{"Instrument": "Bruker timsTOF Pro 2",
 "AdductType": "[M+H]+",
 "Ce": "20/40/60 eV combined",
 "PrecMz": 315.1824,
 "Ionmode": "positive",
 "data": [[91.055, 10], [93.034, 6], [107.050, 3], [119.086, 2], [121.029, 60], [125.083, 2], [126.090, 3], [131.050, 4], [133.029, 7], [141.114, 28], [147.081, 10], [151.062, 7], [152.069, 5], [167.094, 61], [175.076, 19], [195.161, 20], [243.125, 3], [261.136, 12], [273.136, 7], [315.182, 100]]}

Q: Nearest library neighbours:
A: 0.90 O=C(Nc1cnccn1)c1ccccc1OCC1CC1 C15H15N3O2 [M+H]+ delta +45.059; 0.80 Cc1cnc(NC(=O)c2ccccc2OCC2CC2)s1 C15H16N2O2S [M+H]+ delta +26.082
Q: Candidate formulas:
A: C9H24ClFN8O (+1.8 ppm), C17H22N4O2 (+2.7 ppm), C16H27ClN2O2 (-3.1 ppm), C13H27FO7 (+3.3 ppm); 27 CHNOPSFCl formulas within 10 ppm
Q: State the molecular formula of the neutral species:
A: C17H22N4O2
Q: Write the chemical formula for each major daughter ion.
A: 167.094 C7H11N4O+; 141.114 C6H13N4+; 121.029 C7H5O2+
Q: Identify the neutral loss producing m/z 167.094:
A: C10H12O
Q: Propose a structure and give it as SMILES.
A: CC(C)c1nc(NC(=O)c2ccccc2OC2CCC2)n(C)n1
